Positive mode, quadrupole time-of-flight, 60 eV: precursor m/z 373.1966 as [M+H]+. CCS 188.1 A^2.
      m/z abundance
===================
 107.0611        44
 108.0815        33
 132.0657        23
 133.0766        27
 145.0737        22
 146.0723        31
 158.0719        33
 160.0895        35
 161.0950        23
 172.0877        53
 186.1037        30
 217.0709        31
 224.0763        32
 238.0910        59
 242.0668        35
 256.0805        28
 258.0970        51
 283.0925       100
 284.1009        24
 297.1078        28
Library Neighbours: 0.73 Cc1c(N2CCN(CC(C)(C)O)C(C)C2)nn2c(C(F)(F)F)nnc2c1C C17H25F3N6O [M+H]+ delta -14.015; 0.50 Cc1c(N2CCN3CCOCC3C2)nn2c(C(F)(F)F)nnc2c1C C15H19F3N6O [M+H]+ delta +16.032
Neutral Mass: 372.1885
Candidate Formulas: C16H23F3N6O (+2.1 ppm), C10H28N8O5S (-2.7 ppm), C17H31ClF2O4 (+3.8 ppm), C11H26F2N8O2S (+6.9 ppm); 71 CHNOPSFCl formulas within 10 ppm
Formula: C16H23F3N6O
Fragments: 283.0925 C11H10F3N6+, 258.0970 C10H11F3N5+, 256.0805 C10H9F3N5+, 242.0668 C9H7F3N5+, 217.0709 C8H8F3N4+
Smiles: Cc1c(N2CCN(CC(C)(C)O)CC2)nn2c(C(F)(F)F)nnc2c1C
